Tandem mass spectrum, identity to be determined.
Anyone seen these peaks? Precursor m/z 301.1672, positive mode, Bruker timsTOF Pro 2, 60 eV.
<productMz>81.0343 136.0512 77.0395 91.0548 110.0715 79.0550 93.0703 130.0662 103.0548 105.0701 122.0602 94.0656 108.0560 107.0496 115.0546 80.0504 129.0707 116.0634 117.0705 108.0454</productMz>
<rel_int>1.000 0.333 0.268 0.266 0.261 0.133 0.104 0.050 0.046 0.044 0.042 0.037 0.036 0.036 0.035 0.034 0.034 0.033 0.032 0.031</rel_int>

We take [M+H]+, so the intact neutral weighs 301.1672 - 1.0073 = 300.1599 Da.
25 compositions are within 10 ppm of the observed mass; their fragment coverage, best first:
C16H20N4O2 +4.3 ppm, 100%
C9H17FN10O +9.5 ppm, 100%
C13H21FN4O3 +0.5 ppm, 96%
C13H24N4O2S -6.9 ppm, 96%
C14H25N2O3P -1.2 ppm, 85%
Candidate C16H20N4O2 preferred (+4.3 ppm, RDBE 9); candidates such as C9H17FN10O achieve the same coverage only with more heteroatom kinds.
Interpreting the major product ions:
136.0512 C6H6N3O+, loss of C10H15NO
110.0715 C5H8N3+, loss of C11H13NO2
91.0548 C7H7+, loss of C9H14N4O2
81.0343 C5H5O+, loss of C11H16N4O
77.0395 C6H5+, loss of C10H16N4O2
Annotation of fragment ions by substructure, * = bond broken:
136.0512 *C(=O)Nc1ccnnc1C
110.0715 *Nc1ccnnc1C
81.0343 *C(*)c1ccco1
The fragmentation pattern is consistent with Cc1nnccc1NC(=O)N1CCC(C)CC1c1ccco1, formula C16H20N4O2.
